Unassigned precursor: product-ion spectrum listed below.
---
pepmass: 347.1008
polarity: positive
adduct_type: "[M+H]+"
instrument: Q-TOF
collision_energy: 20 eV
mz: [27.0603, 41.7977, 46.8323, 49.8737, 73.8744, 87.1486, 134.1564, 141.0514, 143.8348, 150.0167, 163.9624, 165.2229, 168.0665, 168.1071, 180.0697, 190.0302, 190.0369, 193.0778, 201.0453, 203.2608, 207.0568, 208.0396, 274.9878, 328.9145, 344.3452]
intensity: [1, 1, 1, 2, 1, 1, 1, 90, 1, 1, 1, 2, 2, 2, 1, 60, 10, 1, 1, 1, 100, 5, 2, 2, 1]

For [M+H]+ the neutral molecule weighs 347.1008 - 1.0073 = 346.0935.
102 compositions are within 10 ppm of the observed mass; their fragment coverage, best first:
C11H13F3N8S -0.2 ppm, 93%
C13H11FN8O3 -0.8 ppm, 93%
C13H16F6N2S -0.9 ppm, 93%
C18H13F3N2O2 +1.8 ppm, 93%
C14H15N6O3P -2.3 ppm, 93%
The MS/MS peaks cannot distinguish C18H13F3N2O2 from C11H13F3N8S. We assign C18H13F3N2O2 (+1.8 ppm error, RDBE 12).
Explained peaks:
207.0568 C10H8FN2O2+, loss of C8H6F2
190.0302 C10H5FNO2+, loss of C8H9F2N
141.0514 C8H7F2+, loss of C10H7FN2O2
The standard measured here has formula C18H13F3N2O2 and structure CC(NC(=O)c1cc(-c2ccccc2F)on1)c1ccc(F)c(F)c1.
